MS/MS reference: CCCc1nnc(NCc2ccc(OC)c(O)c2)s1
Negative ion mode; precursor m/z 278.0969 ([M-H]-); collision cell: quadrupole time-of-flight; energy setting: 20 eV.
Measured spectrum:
121.029 47 C7H5O2-
141.036 39
142.044 100 C5H8N3S-
177.067 18
177.074 3
263.074 52 C12H13N3O2S-
278.097 85 C13H16N3O2S-
CCS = 174.1
